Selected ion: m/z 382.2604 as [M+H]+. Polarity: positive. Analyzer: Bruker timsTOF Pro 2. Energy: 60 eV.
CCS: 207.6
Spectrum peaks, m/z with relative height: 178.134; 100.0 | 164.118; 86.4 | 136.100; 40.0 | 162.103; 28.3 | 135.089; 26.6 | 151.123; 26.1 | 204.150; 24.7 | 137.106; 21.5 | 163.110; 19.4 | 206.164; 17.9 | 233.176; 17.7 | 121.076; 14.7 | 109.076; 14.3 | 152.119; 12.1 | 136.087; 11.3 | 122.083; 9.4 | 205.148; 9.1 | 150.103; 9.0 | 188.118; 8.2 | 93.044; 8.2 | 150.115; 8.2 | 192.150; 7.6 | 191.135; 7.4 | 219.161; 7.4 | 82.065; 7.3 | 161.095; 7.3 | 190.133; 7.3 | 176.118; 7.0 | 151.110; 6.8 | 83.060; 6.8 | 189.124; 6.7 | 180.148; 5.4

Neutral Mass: 381.2529
Precursor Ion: C22H32N5O+
Fragments: 178.134 C10H16N3+, 164.118 C9H14N3+, 162.103 C9H12N3+, 151.123 C9H15N2+, 136.100 C8H12N2+
Formula: C22H31N5O
Rdbe: 10
Groups: amide, tertiary amine, aniline nitrogen, benzene ring, piperazine, pyrimidine
Smiles: CCc1ccccc1NC(=O)CN1CCN(c2cc(C)nc(C(C)C)n2)CC1
Name: N-(2-ethylphenyl)-2-{4-[6-methyl-2-(propan-2-yl)pyrimidin-4-yl]piperazin-1-yl}acetamide
